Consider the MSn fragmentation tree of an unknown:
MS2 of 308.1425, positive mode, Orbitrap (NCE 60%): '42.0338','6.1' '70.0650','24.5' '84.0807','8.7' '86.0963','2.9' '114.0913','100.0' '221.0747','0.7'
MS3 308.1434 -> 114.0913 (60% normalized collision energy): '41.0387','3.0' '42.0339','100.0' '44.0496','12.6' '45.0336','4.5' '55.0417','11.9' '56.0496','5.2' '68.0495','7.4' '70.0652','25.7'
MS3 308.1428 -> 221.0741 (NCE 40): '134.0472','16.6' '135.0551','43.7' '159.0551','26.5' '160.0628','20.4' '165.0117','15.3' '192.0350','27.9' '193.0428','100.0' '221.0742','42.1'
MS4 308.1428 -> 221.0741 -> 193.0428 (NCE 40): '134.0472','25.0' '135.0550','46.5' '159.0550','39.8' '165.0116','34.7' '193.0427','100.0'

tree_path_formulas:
C15H22N3O2S+ -(C9H10N2OS)-> C6H12NO+
C15H22N3O2S+ -(C4H9NO)-> C11H13N2OS+ -(C2H4)-> C9H9N2OS+
- What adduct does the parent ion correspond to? [M+H]+
- Based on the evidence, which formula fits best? C15H21N3O2S
- Which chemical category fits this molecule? Organoheterocyclic compounds > Benzimidazoles
- Compound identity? Fabomotizole
- Translate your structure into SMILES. CCOc1ccc2nc(SCCN3CCOCC3)[nH]c2c1
